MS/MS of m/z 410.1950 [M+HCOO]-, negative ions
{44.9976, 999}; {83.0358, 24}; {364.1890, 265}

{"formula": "C19H23N7O", "fragments": "364.1890 C19H22N7O-", "neutral_losses": "CH2O2 (formic acid from the adduct) to 364.1890", "smiles": "Cc1[nH]ncc1C1CCN(C(=O)Nc2cccc(-c3ncn(C)n3)c2)CC1", "instrument": "Orbitrap ID-X", "collision_energy": "NCE 15"}
